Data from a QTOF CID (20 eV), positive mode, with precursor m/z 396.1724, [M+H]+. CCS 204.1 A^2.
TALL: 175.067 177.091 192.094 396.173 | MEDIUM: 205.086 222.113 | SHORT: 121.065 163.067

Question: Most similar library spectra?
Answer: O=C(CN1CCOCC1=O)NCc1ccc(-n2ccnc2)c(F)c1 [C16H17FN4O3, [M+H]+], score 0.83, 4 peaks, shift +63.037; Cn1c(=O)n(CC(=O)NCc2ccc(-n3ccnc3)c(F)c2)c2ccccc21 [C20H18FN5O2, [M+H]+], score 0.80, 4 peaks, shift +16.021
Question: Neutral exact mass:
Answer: 395.1645
Question: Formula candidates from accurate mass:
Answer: C22H22FN3O3 (+1.5 ppm), C11H24F3N5O7 (+5.9 ppm), C27H22FNO (-8.7 ppm); 103 CHNOPSFCl formulas within 10 ppm
Question: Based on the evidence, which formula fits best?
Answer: C22H22FN3O3
Question: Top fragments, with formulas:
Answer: 222.113 C12H16NO3+, 205.086 C12H13O3+, 192.094 C10H11FN3+, 177.091 C11H13O2+, 175.067 C10H8FN2+
Question: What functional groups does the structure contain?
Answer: amide; methoxy; benzene ring; imidazole; aryl fluoride
Question: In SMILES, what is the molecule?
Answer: COc1ccc(OC)c(C2CC2C(=O)NCc2nc(-c3ccc(F)cc3)c[nH]2)c1
